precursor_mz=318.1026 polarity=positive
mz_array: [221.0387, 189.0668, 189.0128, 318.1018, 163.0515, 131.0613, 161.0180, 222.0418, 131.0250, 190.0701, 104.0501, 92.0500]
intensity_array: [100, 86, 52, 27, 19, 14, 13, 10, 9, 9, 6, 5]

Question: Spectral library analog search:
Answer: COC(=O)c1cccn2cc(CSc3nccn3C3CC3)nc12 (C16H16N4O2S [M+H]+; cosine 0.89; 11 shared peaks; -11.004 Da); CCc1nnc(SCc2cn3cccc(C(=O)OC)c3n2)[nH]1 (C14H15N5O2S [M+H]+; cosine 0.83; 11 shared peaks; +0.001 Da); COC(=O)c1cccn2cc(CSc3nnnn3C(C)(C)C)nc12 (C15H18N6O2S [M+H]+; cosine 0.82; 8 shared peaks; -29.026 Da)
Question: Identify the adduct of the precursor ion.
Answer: [M+H]+
Question: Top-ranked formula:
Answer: C14H15N5O2S
Question: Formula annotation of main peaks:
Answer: 221.0387 C10H9N2O2S+, 189.0668 C10H9N2O2+, 189.0128 C9H5N2OS+, 163.0515 C8H7N2O2+, 131.0613 C8H7N2+
Question: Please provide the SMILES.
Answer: CCn1cnnc1SCc1cn2cccc(C(=O)OC)c2n1
Question: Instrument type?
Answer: Bruker timsTOF Pro 2
Question: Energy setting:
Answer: stepped 20/40/60 eV
Question: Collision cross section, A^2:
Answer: 167.9
